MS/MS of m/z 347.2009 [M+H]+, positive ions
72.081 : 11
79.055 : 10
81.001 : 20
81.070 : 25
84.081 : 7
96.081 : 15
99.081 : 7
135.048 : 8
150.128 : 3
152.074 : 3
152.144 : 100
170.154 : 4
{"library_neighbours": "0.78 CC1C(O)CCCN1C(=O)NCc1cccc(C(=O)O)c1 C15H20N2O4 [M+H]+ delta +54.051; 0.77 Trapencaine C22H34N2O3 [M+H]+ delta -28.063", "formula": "C16H30N2O4S", "smiles": "CC1(C)CN(C(=O)NC(C)CCS(C)(=O)=O)CC2(CCCC2)O1", "name": "N-(4-methanesulfonylbutan-2-yl)-7,7-dimethyl-6-oxa-9-azaspiro[4.5]decane-9-carboxamide", "instrument": "Bruker timsTOF Pro 2", "collision_energy": "40 eV", "ccs": "184.4"}
